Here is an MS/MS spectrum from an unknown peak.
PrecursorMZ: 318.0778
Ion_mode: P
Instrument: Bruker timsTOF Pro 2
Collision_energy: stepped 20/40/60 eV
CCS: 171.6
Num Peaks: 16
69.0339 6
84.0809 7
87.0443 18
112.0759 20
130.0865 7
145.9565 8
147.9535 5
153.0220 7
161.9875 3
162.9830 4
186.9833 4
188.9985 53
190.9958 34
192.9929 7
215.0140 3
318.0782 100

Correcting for [M+H]+, the parent compound comes out at 318.0778 - 1.0073 = 317.0705 Da.
Accurate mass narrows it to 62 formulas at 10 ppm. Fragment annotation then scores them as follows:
C10H20ClNO6S +1.7 ppm, 70%
C9H20NO7PS +2.3 ppm, 70%
C13H17Cl2N3O2 +2.3 ppm, 75%
C12H17ClN3O3P +2.9 ppm, 73%
C12H11N7O2S +3.2 ppm, 67%
Looks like C13H17Cl2N3O2 is the answer: fragments fit, +2.3 ppm, RDBE 6.
MS2 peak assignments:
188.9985 C7H7Cl2N2+, loss of C6H11NO2
145.9565 C5H2Cl2N+, loss of C8H16N2O2
130.0865 C6H12NO2+, loss of C7H6Cl2N2
112.0759 C6H10NO+, loss of C7H8Cl2N2O
87.0443 C4H7O2+, loss of C9H11Cl2N3
Which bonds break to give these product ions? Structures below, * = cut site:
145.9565 *c1ncc(Cl)cc1Cl
87.0443 *CCCC(=O)O
Best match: 4-[4-(3,5-dichloropyridin-2-yl)piperazin-1-yl]butanoic acid (C13H17Cl2N3O2), SMILES O=C(O)CCCN1CCN(c2ncc(Cl)cc2Cl)CC1
